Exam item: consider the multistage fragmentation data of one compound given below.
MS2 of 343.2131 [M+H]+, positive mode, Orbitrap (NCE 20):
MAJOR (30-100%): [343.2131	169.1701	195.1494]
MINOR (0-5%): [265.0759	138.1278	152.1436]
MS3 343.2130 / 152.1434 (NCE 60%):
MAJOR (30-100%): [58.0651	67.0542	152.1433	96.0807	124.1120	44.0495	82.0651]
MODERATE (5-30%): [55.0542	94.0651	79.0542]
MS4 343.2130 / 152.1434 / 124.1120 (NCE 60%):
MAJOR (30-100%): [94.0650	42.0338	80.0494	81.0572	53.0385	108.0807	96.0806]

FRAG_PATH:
C19H27N4O2+, minus C9H9N3O2 gives C10H18N+, minus C2H4 gives C8H14N+
1. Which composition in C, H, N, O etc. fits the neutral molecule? C19H26N4O2
2. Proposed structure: Cc1nc2c(NC(=O)N3CCCC4(CCN(C)CC4)C3)cccc2o1
